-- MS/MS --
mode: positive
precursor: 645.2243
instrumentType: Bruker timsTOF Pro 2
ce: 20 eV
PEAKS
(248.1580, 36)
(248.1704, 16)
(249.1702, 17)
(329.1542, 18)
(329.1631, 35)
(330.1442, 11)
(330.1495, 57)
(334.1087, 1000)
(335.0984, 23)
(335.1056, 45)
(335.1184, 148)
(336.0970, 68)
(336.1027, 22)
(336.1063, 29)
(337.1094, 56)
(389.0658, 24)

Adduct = [2M+Na]+
Formula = C15H21NO4S
Precursor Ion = C30H42N2NaO8S2+
